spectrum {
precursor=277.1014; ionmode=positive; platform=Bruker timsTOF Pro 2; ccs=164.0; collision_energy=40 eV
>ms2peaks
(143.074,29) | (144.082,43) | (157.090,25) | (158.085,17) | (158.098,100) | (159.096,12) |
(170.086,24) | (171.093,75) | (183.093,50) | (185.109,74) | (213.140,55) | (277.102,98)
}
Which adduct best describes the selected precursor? [M+H]+. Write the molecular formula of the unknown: C14H16N2O2S. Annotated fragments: 213.140 C14H17N2+, 185.109 C12H13N2+, 183.093 C12H11N2+, 171.093 C11H11N2+, 144.082 C10H10N+. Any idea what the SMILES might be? Cc1cc(N2CCS(=O)(=O)CC2)c2ccccc2n1. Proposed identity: 4-(2-methylquinolin-4-yl)-1lambda6-thiomorpholine-1,1-dione.
